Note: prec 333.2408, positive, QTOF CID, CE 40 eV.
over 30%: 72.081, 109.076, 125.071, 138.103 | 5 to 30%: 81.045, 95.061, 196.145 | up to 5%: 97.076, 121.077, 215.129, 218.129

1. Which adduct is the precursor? [M+H]+
2. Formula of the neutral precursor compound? C17H28N6O
3. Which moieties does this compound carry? secondary amine; tertiary amine; morpholine; pyrazole
4. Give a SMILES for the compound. CCN1CCOC(CNCc2ccnn2CC)C1c1cnn(C)c1
